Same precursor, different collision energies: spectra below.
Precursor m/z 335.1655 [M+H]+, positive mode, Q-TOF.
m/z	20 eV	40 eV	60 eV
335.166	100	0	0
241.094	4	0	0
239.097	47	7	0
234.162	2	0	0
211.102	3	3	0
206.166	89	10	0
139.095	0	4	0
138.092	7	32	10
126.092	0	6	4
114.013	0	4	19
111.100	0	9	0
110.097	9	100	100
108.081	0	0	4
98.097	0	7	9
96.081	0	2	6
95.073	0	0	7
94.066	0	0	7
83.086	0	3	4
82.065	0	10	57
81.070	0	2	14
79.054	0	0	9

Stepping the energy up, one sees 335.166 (C15H23N6OS+) lose its lead to 110.097 (C7H12N+).
Assign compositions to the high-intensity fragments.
239.097 C10H15N4OS+, 206.166 C12H20N3+, 138.092 C8H12NO+, 114.013 C3H4N3S+, 110.097 C7H12N+, 82.065 C5H8N+, 81.070 C6H9+
Write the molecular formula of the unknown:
C15H22N6OS
Identify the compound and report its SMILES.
Cc1cc(C)n(CC2CCCCN2CC(=O)Nc2nncs2)n1
